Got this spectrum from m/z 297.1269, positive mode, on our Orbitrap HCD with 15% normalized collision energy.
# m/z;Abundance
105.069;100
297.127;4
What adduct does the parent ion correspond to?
[M+H]+
Monoisotopic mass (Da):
296.1195
Formulas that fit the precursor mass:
C12H14F2N6O (-0.3 ppm), C14H20N2O3S (+0.5 ppm), C22H16O (-1.7 ppm), C13H22ClFO4 (+1.9 ppm), C11H21FN2O4S (-3.3 ppm); 16 CHNOPSFCl formulas within 5 ppm
Elemental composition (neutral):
C14H20N2O3S
Which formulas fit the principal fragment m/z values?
105.069 C8H9+
Annotation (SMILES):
Cc1ccccc1CN(C)C(=O)CN1CCCS1(=O)=O
